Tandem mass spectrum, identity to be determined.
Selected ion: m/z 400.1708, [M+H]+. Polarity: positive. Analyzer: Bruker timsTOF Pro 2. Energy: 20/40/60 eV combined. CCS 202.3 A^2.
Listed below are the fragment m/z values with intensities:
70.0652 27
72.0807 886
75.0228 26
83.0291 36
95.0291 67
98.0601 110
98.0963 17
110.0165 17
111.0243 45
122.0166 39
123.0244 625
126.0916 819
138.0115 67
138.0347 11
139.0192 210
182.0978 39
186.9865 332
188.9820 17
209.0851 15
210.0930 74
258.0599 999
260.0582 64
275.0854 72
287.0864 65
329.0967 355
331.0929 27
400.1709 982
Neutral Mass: 399.1628
Formula: C18H26FN3O4S
Groups: amide, sulfonamide, benzene ring, pyrrolidine, aryl fluoride
Smiles: CCN(CC)S(=O)(=O)c1ccc(F)c(C(=O)NCCC(=O)N2CCCC2)c1
